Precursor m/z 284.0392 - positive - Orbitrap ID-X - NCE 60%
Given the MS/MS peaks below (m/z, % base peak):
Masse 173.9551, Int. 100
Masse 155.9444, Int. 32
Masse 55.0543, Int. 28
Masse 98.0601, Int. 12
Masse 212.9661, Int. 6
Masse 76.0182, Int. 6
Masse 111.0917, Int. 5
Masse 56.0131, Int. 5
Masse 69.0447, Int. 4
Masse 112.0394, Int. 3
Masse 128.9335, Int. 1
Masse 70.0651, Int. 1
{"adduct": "[M+H]+", "neutral_losses": "C4H9N (pyrrolidine) to 212.9661", "formula": "C11H14BrN3O", "smiles": "n1cc(Br)ccc1N(C)C(=O)N1CCCC1"}
